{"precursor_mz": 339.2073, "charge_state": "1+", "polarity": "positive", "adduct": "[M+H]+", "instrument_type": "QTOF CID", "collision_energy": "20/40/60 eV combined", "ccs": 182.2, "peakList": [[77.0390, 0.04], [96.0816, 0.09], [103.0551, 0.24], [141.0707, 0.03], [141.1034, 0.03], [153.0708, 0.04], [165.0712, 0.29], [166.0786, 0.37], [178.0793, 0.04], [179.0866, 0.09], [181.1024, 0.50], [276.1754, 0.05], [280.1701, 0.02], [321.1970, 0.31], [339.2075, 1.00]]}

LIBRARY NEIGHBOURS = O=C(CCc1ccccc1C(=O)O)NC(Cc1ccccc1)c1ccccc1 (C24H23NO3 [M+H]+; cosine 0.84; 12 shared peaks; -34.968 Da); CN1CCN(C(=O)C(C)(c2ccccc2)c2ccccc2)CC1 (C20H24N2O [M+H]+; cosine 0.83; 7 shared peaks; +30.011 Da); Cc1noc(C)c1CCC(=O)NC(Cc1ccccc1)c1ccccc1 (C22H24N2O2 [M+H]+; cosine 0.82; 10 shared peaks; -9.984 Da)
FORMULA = C21H26N2O2
FRAGMENTS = 321.1970 C21H25N2O+; 276.1754 C20H22N+; 181.1024 C14H13+; 179.0866 C14H11+; 166.0786 C13H10+; 165.0712 C13H9+; 103.0551 C8H7+; 96.0816 C6H10N+
DIAGNOSTIC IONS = 77.0390 = phenyl
SMILES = c1(C(CN2CCCC(O)(CC(N)=O)C2)c2ccccc2)ccccc1
